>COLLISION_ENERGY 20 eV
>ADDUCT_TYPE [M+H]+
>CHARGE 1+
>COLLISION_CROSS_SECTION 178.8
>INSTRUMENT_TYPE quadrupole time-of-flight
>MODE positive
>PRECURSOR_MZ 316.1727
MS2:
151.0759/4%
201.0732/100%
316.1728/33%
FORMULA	C16H23F2NO3
GROUPS	alcohol, secondary amine, benzene ring
SMILES	CCOc1cc(CNC2CCC(CO)C2)ccc1OC(F)F
